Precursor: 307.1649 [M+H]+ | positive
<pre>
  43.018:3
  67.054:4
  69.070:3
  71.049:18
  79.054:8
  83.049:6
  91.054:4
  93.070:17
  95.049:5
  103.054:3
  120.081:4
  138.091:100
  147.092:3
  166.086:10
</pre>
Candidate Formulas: C14H24F2N2OS (-0.4 ppm), C16H22N2O4 (-1.1 ppm), C9H19FN8O3 (+3.9 ppm); 13 CHNOPSFCl formulas within 5 ppm
Formula: C16H22N2O4
Smiles: C1(CC(=O)O)(NC(=O)c2ccc(C(C)C)cn2)CCOCC1
Instrument: Orbitrap ID-X
Collision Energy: NCE 60%
